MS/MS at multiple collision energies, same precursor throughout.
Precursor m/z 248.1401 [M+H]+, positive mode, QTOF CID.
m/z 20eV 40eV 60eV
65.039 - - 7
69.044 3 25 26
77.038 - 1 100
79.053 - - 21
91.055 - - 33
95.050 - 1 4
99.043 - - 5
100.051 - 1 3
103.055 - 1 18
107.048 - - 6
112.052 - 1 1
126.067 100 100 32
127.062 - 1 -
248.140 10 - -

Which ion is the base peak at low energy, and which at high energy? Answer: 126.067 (C5H8N3O+) and 77.038 (C6H5+), respectively.
1. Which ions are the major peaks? 126.067 C5H8N3O+; 103.055 C8H7+; 91.055 C7H7+; 79.053 C6H7+; 77.038 C6H5+
2. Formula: C13H17N3O2
3. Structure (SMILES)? Cn1cnn(CCOc2cccc(CC)c2)c1=O
